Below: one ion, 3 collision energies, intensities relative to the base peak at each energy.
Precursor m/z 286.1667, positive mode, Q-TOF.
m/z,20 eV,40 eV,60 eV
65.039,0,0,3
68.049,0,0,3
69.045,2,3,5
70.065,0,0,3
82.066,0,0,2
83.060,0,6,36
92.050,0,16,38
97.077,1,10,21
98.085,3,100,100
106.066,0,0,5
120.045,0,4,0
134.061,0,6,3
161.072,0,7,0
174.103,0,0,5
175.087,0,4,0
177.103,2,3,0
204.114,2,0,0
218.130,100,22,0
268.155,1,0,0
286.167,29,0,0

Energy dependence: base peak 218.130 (C12H16N3O+) at low CE -> 98.085 (C5H10N2+) at high CE.
{"adduct": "[M+H]+", "fragments": "218.130 C12H16N3O+, 98.085 C5H10N2+, 97.077 C5H9N2+, 92.050 C6H6N+, 83.060 C4H7N2+", "formula": "C15H19N5O", "smiles": "N1(C(=O)c2ncccc2C)CCN(C)C(c2ncc[nH]2)C1"}
